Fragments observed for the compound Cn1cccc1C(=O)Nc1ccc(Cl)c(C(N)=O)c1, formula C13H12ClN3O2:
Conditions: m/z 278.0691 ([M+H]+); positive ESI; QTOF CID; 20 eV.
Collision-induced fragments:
+++ (over 30%)	82.0655 [C5H8N+] 261.0433 [C13H10ClN2O2+]
++ (5 to 30%)	108.0453 [C6H6NO+] 179.9862 [C8H3ClNO2+]
+ (up to 5%)	67.0421 [C4H5N+] 197.0116 [C8H6ClN2O2+] 278.0700 [C13H13ClN3O2+]
